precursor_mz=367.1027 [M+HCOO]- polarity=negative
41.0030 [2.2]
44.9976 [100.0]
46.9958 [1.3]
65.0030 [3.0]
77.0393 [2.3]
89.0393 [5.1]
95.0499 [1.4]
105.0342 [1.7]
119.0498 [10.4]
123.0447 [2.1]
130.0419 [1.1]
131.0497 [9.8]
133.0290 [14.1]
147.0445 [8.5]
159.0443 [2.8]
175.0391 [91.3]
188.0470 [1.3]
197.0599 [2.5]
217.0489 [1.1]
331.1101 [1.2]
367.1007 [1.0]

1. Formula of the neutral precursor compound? C16H18O7
2. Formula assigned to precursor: C17H19O9-
3. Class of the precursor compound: Coumarins and derivatives / Coumarin glycosides
4. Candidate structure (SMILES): c12ccc(OC3OC(C)C(O)C(O)C3O)cc1oc(=O)cc2C
5. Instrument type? Orbitrap ID-X, MSn scans merged into one pseudo-MS2
6. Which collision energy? stepped or merged NCE 15/20/40/60
